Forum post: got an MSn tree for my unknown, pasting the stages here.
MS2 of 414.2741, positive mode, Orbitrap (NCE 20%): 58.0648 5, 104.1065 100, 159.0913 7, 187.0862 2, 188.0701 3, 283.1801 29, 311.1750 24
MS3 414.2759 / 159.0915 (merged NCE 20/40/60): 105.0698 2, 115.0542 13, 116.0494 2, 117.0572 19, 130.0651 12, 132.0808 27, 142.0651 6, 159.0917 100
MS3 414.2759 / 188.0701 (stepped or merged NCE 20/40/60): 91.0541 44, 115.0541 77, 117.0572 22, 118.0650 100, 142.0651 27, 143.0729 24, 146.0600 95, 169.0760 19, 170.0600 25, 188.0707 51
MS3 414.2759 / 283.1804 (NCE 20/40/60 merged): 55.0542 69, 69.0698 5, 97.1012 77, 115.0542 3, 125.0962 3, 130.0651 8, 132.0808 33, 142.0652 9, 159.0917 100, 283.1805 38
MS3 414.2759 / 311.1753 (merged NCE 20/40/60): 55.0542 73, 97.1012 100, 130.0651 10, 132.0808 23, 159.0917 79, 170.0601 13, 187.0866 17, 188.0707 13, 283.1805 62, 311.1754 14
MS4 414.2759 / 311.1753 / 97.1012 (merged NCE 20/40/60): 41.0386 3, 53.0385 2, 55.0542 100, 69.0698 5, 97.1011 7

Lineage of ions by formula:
C24H36N3O3+, minus C14H25NO3 gives C10H11N2+
C24H36N3O3+, minus C6H13NO2 gives C18H23N2O+
C24H36N3O3+, minus C5H13NO gives C19H23N2O2+, minus C12H10N2O2 gives C7H13+
Question: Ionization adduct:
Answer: [M+H]+
Question: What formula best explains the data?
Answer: C24H35N3O3
Question: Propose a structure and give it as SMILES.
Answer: CCOCCCNC(=O)C(Cc1c[nH]c2ccccc12)NC(=O)C1CCC(C)CC1
Question: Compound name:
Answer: N-(3-ETHOXYPROPYL)-3-(1H-INDOL-3-YL)-2-[(4-METHYLCYCLOHEXYL)FORMAMIDO]PROPANAMIDE
